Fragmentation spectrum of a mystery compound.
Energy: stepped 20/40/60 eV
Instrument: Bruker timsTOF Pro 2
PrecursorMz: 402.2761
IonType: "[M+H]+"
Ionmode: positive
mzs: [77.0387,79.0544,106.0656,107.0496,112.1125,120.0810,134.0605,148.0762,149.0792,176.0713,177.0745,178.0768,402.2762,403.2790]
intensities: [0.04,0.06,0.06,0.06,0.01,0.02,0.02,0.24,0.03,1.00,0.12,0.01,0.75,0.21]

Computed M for [M+H]+: 402.2761 - 1.0073 = 401.2688
31 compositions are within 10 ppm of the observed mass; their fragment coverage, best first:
C23H35N3O3 +2.4 ppm, 80%
C16H35N9OS +0.7 ppm, 27%
C28H35NO -7.6 ppm, 27%
C19H31N9O +9.1 ppm, 27%
Discriminating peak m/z 176.0713: C23H35N3O3 explains as C10H10NO2+; C28H35NO has no candidate.
Fragment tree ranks C23H35N3O3 first (+2.4 ppm, RDBE 8).
Fragment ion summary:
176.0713 C10H10NO2+, loss of C13H26N2O
148.0762 C9H10NO+, loss of C14H26N2O2
107.0496 C7H7O+, loss of C16H29N3O2
106.0656 C7H8N+, loss of C16H28N2O3
79.0544 C6H7+, loss of C17H29N3O3
Rough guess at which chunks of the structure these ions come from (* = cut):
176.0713 *C(=O)c1ccc(C)c(NC(C)=O)c1
148.0762 *c1ccc(C)c(NC(C)=O)c1
106.0656 *Nc1cc(*)ccc1C
Taken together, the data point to CC(=O)Nc1cc(C(=O)N2CCC(CCN3CC(C)OC(C)C3)CC2)ccc1C (C23H35N3O3).
